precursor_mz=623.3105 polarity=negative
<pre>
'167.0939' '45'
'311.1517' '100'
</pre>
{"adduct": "[2M-H]-", "neutral_mass": "312.1586", "formula": "C17H20N4O2", "smiles": "O=C(C1Cc2ccccc2C1)N1CCCC(c2nc(=O)[nH][nH]2)C1", "instrument": "Bruker timsTOF Pro 2", "collision_energy": "20/40/60 eV combined", "ccs": "242.9"}
